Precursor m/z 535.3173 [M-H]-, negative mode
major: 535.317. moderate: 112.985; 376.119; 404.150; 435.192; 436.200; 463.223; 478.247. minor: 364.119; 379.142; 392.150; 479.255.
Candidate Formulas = C26H45N6O4P (+1.1 ppm), C33H40N6O (-3.3 ppm), C20H47F3N8OS2 (-3.8 ppm), C29H51ClF2O2S (-3.8 ppm), C28H40N8O3 (+4.2 ppm); 84 CHNOPSFCl formulas within 5 ppm
Formula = C33H40N6O
Rdbe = 17
Smiles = CN1CCN(c2ccc3nc(-c4ccc5nc(-c6cc(C(C)(C)C)c(O)c(C(C)(C)C)c6)[nH]c5c4)[nH]c3c2)CC1
Instrument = Orbitrap ID-X, MSn scans merged into one pseudo-MS2
Collision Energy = merged NCE 20/40/60
